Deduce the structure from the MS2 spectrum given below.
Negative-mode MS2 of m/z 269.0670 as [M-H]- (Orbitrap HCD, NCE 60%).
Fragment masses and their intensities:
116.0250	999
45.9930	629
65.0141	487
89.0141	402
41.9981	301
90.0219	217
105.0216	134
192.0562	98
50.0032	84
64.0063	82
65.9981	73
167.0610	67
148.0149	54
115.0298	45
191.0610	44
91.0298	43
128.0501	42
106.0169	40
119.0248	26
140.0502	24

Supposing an [M-H]- ion, M works out to 269.0670 + 1.0073 = 270.0743 Da.
For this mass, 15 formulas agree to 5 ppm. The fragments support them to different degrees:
C8H11ClN8O -0.6 ppm, 75%
C8H10F4N4O2 +1.1 ppm, 55%
C11H12F2N4S -3.0 ppm, 64%
C13H10N4O3 -3.8 ppm, 100%
C8H11ClN8O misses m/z 45.9930; C13H10N4O3 gets it as NO2-.
Assigned: C13H10N4O3; ppm error -3.8; rings + double bonds 11.
Interpreting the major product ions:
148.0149 C6H2N3O2-, loss of C7H7NO
116.0250 C6H2N3-, loss of C7H7NO3
91.0298 C5H3N2-, loss of C8H6N2O3
90.0219 C5H2N2-, loss of C8H7N2O3
89.0141 C5HN2-, loss of C8H8N2O3
45.9930 NO2-, loss of C13H9N3O
Fragment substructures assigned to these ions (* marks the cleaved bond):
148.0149 *c1ccc([N+](*)=O)c2nonc12
Identify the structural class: Organoheterocyclic compounds / Benzoxadiazoles
Verdict: O=[N+]([O-])c1ccc(NCc2ccccc2)c2nonc12 (formula C13H10N4O3).
